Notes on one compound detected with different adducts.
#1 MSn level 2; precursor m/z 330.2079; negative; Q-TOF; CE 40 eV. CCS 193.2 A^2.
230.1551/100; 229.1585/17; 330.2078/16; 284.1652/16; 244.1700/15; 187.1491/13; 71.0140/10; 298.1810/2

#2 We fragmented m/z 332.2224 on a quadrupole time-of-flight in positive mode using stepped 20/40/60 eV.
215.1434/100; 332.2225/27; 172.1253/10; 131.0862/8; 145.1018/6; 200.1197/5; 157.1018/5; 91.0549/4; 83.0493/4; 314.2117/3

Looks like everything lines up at 331.2152 from 330.2079 as [M-H]-; 331.2151 from 332.2224 as [M+H]+ neutral.
- Empirical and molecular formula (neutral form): C20H29NO3
- Formula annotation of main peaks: from the [M+H]+ precursor, 215.1434 C15H19O+; 200.1197 C14H16O+; 172.1253 C13H16+; 145.1018 C11H13+; 131.0862 C10H11+
- Give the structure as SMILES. CC1(C)CCC(C)(C)c2cc(C(=O)NCC3(O)CCOC3)ccc21
